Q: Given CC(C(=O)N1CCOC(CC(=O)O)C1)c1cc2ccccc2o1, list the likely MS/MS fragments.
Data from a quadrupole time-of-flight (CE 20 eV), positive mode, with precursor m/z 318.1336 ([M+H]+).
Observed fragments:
strong (>30%): 128.072 [C6H10NO2+] 145.066 [C10H9O+] 318.134 [C17H20NO5+]
medium (5-30%): 146.082 [C6H12NO3+] 258.113 [C15H16NO3+]
weak (<5%): 88.040 [C3H6NO2+] 130.051 [C5H8NO3+] 173.061 [C11H9O2+] 300.123 [C17H18NO4+]
